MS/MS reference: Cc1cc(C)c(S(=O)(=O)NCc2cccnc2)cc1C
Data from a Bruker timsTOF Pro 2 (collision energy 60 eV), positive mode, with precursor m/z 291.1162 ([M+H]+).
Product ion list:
79.042 [78] 80.050 [48] 91.054 [5] 92.049 [8] 93.058 [6] 105.070 [2] 107.061 [100] 120.082 [2]
CCS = 172.5
